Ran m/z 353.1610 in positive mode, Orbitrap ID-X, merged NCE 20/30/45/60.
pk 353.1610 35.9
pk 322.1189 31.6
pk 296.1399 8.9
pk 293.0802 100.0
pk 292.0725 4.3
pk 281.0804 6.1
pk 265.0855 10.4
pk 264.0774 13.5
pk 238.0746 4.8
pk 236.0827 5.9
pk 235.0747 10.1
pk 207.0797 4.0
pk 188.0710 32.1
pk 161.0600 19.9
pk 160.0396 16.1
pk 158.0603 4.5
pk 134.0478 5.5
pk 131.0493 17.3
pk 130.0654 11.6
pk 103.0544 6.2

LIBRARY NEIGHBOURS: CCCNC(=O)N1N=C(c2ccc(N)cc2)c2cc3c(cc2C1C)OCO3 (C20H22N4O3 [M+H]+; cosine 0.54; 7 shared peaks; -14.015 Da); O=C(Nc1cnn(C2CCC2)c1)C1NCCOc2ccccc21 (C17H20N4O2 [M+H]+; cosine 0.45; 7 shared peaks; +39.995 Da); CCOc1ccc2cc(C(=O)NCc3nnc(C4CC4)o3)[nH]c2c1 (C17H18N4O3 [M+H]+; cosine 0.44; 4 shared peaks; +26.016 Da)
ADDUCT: [M+H]+
CANDIDATE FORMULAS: C11H22ClFN8O2 (-0.3 ppm), C18H28Cl2F2 (+0.3 ppm), C19H20N4O3 (+0.5 ppm); 30 CHNOPSFCl formulas within 5 ppm
FORMULA: C19H20N4O3
CLASS: Organoheterocyclic compounds > Benzodiazepines
SMILES: CNC(=O)N1N=C(c2ccc(N)cc2)c2cc3c(cc2CC1C)OCO3
